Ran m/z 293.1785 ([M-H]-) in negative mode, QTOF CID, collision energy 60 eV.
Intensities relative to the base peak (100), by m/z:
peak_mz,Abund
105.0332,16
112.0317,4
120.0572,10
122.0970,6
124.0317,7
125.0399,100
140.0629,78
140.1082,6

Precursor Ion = C15H22FN4O-
Formula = C15H23FN4O
Rdbe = 6
Smiles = n1cnc(CC)c(F)c1NCCC(=O)NC1CCCCC1
Name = N-cyclohexyl-3-[(6-ethyl-5-fluoropyrimidin-4-yl)amino]propanamide
